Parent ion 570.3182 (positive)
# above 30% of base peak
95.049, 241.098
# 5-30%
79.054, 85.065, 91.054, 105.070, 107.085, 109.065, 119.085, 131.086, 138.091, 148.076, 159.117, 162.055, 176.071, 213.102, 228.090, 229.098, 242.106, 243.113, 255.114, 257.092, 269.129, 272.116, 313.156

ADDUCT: [M+H-H2O]+
CANDIDATE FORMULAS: C32H49N3O3S2 (-0.1 ppm), C27H56Cl2N3O2PS (+1.2 ppm), C31H45N3O8 (+1.4 ppm), C25H47ClN9O3P (-2.2 ppm), C28H51ClN5O2PS (+4.3 ppm); 133 CHNOPSFCl formulas within 5 ppm
FORMULA: C31H45N3O8
CLASS: Phenylpropanoids and polyketides / Macrolactams
NAME: Retaspimycin
SMILES: C=CCNc1c(O)cc2c(O)c1CC(C)CC(OC)C(O)C(C)C=C(C)C(OC(N)=O)C(OC)C=CC=C(C)C(=O)N2
INSTRUMENT: Orbitrap ID-X
COLLISION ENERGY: NCE 60%
